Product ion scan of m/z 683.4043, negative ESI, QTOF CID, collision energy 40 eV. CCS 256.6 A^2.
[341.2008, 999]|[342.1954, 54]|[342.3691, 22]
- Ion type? [2M-H]-
- Theoretical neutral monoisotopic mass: 342.2056
- Formula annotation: C19H26N4O2
- Can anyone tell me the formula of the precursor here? C38H51N8O4-
